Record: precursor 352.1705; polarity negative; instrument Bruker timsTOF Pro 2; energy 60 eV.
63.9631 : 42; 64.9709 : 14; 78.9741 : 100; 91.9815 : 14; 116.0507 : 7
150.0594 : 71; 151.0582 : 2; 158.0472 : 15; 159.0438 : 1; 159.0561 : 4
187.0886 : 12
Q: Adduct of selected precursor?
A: [M-H]-
Q: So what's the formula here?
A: C17H27N3O3S
Q: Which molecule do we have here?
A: N-{[(2R,3S)-1-ethyl-5-oxo-2-(pyridin-3-yl)pyrrolidin-3-yl]methyl}-2,2-dimethylpropane-1-sulfonamide
Q: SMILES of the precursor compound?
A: CCN1C(=O)CC(CNS(=O)(=O)CC(C)(C)C)C1c1cccnc1
